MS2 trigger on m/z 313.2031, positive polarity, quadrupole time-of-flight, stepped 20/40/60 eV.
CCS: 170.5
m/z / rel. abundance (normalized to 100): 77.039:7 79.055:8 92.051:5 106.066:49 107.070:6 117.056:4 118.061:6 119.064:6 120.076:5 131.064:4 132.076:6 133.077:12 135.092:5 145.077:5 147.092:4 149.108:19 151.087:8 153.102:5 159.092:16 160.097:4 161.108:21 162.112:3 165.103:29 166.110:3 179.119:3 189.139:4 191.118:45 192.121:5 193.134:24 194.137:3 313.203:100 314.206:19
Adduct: [M+H]+. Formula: C18H24N4O. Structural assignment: COCc1nccc(C2CCCN(Cc3ncccc3C)C2)n1. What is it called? 2-(methoxymethyl)-4-{1-[(3-methylpyridin-2-yl)methyl]piperidin-3-yl}pyrimidine.
